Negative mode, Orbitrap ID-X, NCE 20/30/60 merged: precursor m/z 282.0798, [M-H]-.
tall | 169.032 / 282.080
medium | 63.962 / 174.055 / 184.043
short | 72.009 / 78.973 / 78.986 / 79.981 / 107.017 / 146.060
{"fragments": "184.043 C8H10NO2S-; 169.032 C8H9O2S-; 63.962 O2S-", "formula": "C13H17NO4S", "smiles": "S(=O)(=O)(NC(CC=C)C(=O)O)c1ccccc1CC"}
